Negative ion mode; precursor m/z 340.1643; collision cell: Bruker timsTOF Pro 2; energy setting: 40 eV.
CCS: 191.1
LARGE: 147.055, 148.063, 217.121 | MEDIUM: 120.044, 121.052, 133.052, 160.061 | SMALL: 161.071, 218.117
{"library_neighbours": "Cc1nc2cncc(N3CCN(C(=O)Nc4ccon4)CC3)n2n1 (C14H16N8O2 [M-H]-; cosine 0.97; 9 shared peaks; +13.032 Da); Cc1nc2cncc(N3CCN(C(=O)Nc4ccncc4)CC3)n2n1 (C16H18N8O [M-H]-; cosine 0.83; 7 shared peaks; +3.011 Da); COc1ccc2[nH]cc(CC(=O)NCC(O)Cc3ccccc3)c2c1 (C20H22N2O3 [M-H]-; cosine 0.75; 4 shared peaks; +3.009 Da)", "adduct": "[M-H]-", "neutral_mass": "341.1713", "formula": "C15H19N9O", "precursor_ion": "C15H18N9O-", "fragments": "217.121 C10H13N6-, 160.061 C7H6N5-, 148.063 C6H6N5-, 133.052 C6H5N4-, 121.052 C5H5N4-", "rdbe": "11", "smiles": "Cc1nc2cncc(N3CCN(C(=O)Nc4cnn(C)c4)CC3)n2n1"}
